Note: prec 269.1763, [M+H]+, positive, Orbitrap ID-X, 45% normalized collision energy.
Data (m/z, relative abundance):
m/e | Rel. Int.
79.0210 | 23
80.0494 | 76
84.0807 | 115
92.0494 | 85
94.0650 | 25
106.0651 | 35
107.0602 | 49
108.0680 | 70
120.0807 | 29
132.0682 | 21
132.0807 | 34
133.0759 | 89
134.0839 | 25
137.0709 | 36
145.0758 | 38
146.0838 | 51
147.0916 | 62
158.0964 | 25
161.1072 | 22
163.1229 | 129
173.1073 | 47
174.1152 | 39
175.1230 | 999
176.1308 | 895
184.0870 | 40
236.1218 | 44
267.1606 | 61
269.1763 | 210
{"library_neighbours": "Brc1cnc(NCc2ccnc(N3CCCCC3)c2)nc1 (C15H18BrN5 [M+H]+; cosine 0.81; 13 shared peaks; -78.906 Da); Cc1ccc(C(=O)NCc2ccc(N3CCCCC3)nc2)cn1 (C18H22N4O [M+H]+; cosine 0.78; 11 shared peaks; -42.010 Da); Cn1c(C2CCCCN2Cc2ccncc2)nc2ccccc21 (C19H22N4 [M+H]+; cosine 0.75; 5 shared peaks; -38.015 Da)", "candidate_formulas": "C16H20N4 (+0.8 ppm), C12H25FO5 (+1.6 ppm), C8H24N6O2S (+3.3 ppm), C13H21FN4O (-3.4 ppm)", "formula": "C16H20N4", "diagnostic_ions": "84.0807 = tetrahydropyridinium (piperidine type)", "smiles": "c1ccnc(NCc2ccnc(N3CCCCC3)c2)c1"}
